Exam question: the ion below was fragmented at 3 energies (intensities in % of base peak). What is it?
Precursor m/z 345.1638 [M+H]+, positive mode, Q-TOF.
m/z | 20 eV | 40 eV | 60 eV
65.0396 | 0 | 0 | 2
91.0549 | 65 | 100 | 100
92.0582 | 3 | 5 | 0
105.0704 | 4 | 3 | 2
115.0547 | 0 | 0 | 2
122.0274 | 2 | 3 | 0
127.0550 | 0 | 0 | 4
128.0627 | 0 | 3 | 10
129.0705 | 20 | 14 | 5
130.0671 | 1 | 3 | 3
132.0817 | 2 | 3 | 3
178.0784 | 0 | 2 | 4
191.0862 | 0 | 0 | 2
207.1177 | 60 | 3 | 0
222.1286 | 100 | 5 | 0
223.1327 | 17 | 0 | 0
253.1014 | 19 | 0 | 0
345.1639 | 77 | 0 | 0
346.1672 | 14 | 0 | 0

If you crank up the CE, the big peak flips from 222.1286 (C16H16N+) to 91.0549 (C7H7+).
Molecular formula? C19H24N2O2S
SMILES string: CCN(C)S(=O)(=O)N1CCc2ccccc2C1Cc1ccccc1
